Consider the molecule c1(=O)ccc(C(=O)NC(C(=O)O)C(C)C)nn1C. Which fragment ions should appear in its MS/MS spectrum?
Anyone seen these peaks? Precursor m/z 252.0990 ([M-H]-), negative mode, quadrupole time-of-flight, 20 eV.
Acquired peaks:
 ProductMz          I
=====================
  252.0988        209
  208.1090        168
  177.0676        266
  165.1039        122
  165.0545        886
  164.0461         25
  151.0881       1000
  150.0792         22
  139.0513        834
  138.0440        418
  124.0265         29
  109.0406        243
  108.0091        110
   82.0294         22
CCS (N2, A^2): 162.4
